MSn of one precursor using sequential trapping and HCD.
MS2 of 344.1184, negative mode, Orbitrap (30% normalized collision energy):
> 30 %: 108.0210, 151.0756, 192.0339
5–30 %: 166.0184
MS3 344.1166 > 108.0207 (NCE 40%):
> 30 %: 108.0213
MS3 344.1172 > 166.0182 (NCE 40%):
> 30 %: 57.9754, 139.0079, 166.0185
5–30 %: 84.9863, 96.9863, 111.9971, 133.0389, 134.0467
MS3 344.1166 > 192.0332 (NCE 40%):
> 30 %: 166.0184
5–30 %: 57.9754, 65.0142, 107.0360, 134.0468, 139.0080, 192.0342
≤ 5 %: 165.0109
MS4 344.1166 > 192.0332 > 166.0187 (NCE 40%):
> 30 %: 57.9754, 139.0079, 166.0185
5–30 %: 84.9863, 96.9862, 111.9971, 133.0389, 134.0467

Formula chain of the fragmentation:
C16H18N5O2S- -(C11H14O2)-> C5H4N5S-
Ion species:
[M-H]-
What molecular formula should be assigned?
C16H19N5O2S
Propose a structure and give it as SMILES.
O(CCC)c1ccc(OCCSc2nc3ncnc(N)c3[nH]2)cc1
